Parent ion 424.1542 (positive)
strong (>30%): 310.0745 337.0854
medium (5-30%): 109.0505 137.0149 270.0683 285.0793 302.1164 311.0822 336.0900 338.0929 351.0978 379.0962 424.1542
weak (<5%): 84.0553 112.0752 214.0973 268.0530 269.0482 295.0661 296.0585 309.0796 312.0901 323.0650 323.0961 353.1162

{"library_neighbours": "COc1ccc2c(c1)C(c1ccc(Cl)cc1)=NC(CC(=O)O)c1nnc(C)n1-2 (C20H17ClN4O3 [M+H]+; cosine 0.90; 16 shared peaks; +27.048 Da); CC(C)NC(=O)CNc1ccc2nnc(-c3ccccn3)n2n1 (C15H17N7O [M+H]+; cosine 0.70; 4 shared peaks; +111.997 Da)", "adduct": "[M+H]+", "formula": "C22H22ClN5O2", "fragments": "379.0962 C20H16ClN4O2+; 337.0854 C18H14ClN4O+; 336.0900 C19H15ClN3O+; 323.0961 C19H16ClN2O+; 310.0745 C17H13ClN3O+; 302.1164 C15H17ClN5+; 285.0793 C16H14ClN2O+; 270.0683 C16H13ClNO+", "class": "1,4-benzodiazepines", "smiles": "CCNC(=O)CC1N=C(c2ccc(Cl)cc2)c2cc(OC)ccc2-n2c(C)nnc21", "instrument": "Orbitrap ID-X", "collision_energy": "45% (normalized)"}
